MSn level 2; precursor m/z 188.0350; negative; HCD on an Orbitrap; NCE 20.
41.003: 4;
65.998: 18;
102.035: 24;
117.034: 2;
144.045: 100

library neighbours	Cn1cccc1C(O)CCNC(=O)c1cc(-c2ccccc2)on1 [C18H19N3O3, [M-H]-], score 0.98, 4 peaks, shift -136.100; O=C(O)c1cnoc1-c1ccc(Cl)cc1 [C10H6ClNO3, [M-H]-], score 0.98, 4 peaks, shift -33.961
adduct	[M-H]-
formula	C10H7NO3
precursor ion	C10H6NO3-
fragments	144.045 C9H6NO-, 65.998 C3NO-
neutral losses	CO2 (carbon dioxide) to 144.045
smiles	c1cccc(-c2oncc2C(=O)O)c1
name	5-Phenylisoxazole-4-carboxylic acid
